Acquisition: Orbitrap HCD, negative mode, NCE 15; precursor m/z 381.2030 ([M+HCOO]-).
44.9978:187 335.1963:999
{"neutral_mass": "336.2049", "candidate_formulas": "C16H30F2N2OS (+0.3 ppm), C18H28N2O4 (-0.3 ppm), C18H34ClFS (-1.7 ppm), C19H29FN2S (+3.7 ppm), C19H24N6 (-4.3 ppm); 12 CHNOPSFCl formulas within 5 ppm", "formula": "C18H28N2O4", "neutral_losses": "CH2O2 (formic acid from the adduct) to 335.1963", "class": "Organooxygen compounds / Carbonyl compounds", "groups": "amide; ketone; alcohol; secondary amine; benzene ring", "name": "acebutolol", "smiles": "CCCC(=O)Nc1ccc(OCC(O)CNC(C)C)c(C(C)=O)c1"}
